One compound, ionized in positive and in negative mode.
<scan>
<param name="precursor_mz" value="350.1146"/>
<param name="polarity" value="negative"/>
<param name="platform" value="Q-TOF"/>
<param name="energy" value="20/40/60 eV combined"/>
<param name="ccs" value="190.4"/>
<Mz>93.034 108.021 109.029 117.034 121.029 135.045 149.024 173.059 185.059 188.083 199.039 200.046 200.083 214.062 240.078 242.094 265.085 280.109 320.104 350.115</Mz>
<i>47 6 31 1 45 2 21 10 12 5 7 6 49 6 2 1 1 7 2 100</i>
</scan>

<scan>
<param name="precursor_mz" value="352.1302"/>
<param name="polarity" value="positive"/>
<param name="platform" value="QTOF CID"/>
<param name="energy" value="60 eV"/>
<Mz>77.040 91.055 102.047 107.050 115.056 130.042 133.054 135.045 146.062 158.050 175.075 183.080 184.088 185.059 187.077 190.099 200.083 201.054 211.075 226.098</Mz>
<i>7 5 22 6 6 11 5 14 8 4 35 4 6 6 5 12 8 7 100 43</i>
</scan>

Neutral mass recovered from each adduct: 351.1219 from 350.1146 as [M-H]-; 351.1229 from 352.1302 as [M+H]+.
FORMULA	C19H17N3O4
FRAGMENTS	from the [M+H]+ precursor, 226.098 C13H12N3O+, 190.099 C10H12N3O+, 146.062 C9H8NO+, 135.045 C8H7O2+, 102.047 C8H6+
SMILES	COc1ccccc1-c1cc(NC(=O)C2COc3ccccc3O2)[nH]n1
